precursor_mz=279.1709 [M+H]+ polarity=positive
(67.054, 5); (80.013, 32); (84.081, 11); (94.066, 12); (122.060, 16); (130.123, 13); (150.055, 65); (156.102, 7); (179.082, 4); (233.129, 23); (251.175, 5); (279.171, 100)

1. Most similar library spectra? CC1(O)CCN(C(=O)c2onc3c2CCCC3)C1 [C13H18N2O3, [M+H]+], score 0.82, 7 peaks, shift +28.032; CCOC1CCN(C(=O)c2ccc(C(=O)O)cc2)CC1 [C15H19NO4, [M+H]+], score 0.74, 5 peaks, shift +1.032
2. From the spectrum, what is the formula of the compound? C15H22N2O3
3. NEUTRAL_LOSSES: C2H6O (ethanol) to 233.129
4. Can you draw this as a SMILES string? C(C)OCC1CCN(C(=O)c2onc3c2CCCC3)C1
5. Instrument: Bruker timsTOF Pro 2
6. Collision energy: stepped 20/40/60 eV
7. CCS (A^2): 165.2
